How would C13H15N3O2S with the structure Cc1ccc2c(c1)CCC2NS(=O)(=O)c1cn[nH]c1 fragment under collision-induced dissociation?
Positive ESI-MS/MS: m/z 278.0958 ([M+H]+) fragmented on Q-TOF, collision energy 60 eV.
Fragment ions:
strong (>30%): 79.9802 [H2NO2S+] 91.0547 [C7H7+] 115.0550 [C9H7+] 116.0620 [C9H8+] 131.0861 [C10H11+]
medium (5-30%): 69.0454 [C3H5N2+] 128.0630 [C10H8+] 129.0716 130.9918 [C3H3N2O2S+] 148.0179
weak (<5%): 105.0685 [C8H9+] 105.0717 127.0560 149.0361
CCS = 165.4
